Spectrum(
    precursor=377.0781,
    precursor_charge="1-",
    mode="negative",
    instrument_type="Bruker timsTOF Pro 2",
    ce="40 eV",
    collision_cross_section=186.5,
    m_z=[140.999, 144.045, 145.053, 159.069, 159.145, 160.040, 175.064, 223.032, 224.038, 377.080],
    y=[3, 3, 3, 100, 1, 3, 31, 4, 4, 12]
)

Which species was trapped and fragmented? [M-H]-. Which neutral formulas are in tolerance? C18H16F2N2O3S (+1.1 ppm), C15H20ClF5OS (+2.7 ppm), C18H19ClF4S (+5.7 ppm); 166 CHNOPSFCl formulas within 10 ppm. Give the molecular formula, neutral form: C18H16F2N2O3S. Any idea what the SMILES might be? CC1(C)C(=O)Nc2ccc(S(=O)(=O)N3Cc4cc(F)c(F)cc4C3)cc21.
